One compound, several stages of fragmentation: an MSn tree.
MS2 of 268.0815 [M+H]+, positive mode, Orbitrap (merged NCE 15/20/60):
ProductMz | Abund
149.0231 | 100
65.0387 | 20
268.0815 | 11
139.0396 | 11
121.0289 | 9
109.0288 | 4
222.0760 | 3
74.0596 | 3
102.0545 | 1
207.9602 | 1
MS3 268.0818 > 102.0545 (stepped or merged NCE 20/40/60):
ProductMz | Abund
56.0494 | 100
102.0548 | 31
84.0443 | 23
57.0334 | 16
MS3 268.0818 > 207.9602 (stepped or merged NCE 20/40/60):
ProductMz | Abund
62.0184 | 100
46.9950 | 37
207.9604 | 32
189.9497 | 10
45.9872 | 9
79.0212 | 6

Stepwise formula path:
C12H14NO6+ -(C8H6O4)-> C4H8NO2+
formula: C12H13NO6
smiles: CC(O)(CNC(=O)c1ccc2c(c1)OCO2)C(=O)O
